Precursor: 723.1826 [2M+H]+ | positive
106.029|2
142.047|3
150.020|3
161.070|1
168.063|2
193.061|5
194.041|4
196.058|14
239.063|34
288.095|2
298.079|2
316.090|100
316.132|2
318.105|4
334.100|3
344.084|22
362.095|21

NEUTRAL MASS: 361.0874
FORMULA: C17H13F2N3O4
GROUPS: carboxylic acid; amide; lactam; benzene ring; pyridine; aryl fluoride
SMILES: O=C(NC1CCN(c2c(F)cccc2F)C1=O)c1ccc(C(=O)O)nc1
INSTRUMENT: Bruker timsTOF Pro 2
COLLISION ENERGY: 60 eV
CCS: 255.9
